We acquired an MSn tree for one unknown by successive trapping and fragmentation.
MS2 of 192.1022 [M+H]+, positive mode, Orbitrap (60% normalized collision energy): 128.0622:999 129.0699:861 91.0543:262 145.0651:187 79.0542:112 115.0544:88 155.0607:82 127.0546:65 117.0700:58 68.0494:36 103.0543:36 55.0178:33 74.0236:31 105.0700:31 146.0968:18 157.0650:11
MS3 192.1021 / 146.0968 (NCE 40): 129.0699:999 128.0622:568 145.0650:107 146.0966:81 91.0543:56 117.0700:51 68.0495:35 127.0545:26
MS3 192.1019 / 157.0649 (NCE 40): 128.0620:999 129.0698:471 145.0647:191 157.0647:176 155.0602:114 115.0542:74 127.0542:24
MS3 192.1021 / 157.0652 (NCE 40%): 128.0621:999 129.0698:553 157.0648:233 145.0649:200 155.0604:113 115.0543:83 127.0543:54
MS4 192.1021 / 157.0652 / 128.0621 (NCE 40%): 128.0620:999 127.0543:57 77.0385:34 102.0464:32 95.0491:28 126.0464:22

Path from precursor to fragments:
C11H14NO2+, minus CH2O2 gives C10H12N+
C11H14NO2+, minus H5NO gives C11H9O+, minus CHO gives C10H8+
FORMULA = C11H13NO2
SMILES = c1(C2CCC(C(=O)O)N2)ccccc1
